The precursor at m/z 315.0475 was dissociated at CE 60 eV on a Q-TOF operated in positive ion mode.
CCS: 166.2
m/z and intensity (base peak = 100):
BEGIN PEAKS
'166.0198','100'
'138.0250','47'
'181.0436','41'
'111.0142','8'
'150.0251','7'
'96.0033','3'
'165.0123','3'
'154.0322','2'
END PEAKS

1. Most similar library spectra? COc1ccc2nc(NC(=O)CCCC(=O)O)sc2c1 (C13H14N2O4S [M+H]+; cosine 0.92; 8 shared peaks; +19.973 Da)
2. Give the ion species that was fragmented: [M+H]+
3. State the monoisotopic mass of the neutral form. 314.0395
4. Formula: C12H14N2O4S2
5. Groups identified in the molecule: amide; sulfone; methoxy; benzene ring; thiazole
6. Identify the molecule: 3-methanesulfonyl-N-(6-methoxy-1,3-benzothiazol-2-yl)propanamide
7. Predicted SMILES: COc1ccc2nc(NC(=O)CCS(C)(=O)=O)sc2c1
